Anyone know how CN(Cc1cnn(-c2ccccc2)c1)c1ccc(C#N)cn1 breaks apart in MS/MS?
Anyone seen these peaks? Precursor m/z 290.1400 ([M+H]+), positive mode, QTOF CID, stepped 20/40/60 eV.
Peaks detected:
146.0725 100 C8H8N3+
157.0768 57 C10H9N2+
290.1407 25 C17H16N5+
130.0658 12
103.0299 11 C6H3N2+
128.0502 11 C9H6N+
77.0397 9 C6H5+
119.0612 7 C7H7N2+
117.0582 5
105.0455 5 C6H5N2+
142.0533 4 C9H6N2+
104.0508 4 C7H6N+
